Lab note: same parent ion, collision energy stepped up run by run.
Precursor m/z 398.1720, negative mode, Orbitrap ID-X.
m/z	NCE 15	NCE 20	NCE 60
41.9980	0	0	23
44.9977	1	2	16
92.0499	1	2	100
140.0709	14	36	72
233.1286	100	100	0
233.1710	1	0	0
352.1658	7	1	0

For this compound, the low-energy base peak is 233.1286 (C13H17N2O2-) and the high-energy base peak is 92.0499 (C6H6N-).
Question: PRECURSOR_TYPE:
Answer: [M+HCOO]-
Question: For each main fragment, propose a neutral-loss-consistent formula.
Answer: 233.1286 C13H17N2O2-, 92.0499 C6H6N-, 44.9977 CHO2-, 41.9980 CNO-
Question: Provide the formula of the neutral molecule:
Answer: C20H23N3O3
Question: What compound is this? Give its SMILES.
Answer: O=C(Nc1ccccc1)NC1CCCC(OC(=O)Nc2ccccc2)C1
